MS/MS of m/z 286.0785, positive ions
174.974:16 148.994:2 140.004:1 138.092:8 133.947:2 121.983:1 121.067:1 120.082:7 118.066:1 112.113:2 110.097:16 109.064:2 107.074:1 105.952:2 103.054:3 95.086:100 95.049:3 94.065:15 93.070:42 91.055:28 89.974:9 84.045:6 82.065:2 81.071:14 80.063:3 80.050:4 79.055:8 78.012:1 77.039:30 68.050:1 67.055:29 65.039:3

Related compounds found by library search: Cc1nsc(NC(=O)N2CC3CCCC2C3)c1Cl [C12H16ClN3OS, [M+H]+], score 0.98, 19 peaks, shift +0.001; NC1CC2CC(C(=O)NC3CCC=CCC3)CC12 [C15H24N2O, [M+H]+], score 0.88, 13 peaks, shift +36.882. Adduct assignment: [M+H]+. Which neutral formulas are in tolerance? C12H16ClN3OS (+3.4 ppm), C18H8FN3 (+3.5 ppm), C10H7N9O2 (-3.7 ppm), C12H10F3N3O2 (-4.5 ppm), C7H16FN5O2S2 (-6.0 ppm); 37 CHNOPSFCl formulas within 10 ppm. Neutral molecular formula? C12H16ClN3OS. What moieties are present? urea; piperidine; aryl chloride. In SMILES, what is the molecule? C12CCC(CC1)CN2C(=O)Nc1snc(C)c1Cl. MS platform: Bruker timsTOF Pro 2. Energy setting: 60 eV.
